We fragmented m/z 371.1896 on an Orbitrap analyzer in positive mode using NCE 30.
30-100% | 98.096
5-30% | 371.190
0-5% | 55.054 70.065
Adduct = [M+H]+
Candidate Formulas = C10H24F2N10OS (0.0 ppm), C20H26N4OS (-1.1 ppm), C21H27N2O2P (+3.5 ppm); 31 CHNOPSFCl formulas within 5 ppm
Formula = C20H26N4OS
Fragments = 98.096 C6H12N+, 70.065 C4H8N+
Smiles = CN1CCC(N2CCN(C(=O)c3ccc(-c4cccs4)nc3)CC2)CC1
Name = 1-(1-METHYLPIPERIDIN-4-YL)-4-[6-(THIOPHEN-2-YL)PYRIDINE-3-CARBONYL]PIPERAZINE
